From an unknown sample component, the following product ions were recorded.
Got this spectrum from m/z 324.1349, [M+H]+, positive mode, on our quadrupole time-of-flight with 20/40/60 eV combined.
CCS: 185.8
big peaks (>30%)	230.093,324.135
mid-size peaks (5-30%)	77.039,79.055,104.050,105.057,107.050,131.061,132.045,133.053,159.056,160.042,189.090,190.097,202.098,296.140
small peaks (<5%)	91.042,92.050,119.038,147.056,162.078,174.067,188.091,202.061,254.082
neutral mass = 323.1270
precursor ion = C18H18N3O3+
fragments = 230.093 C12H12N3O2+, 159.056 C9H7N2O+, 107.050 C7H7O+, 104.050 C7H6N+, 77.039 C6H5+
diagnostic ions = 77.039 = phenyl
formula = C18H17N3O3
rdbe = 12
groups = amide; benzene ring
smiles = CCc1nnc(-c2cccc(NC(=O)COc3ccccc3)c2)o1
